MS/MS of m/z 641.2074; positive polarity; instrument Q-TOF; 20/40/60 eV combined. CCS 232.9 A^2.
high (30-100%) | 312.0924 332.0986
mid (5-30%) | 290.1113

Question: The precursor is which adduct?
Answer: [2M+Na]+
Question: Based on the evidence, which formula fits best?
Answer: C15H14F3N3O
Question: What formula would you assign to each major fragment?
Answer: 332.0986 C15H14F3N3NaO+; 312.0924 C15H13F2N3NaO+
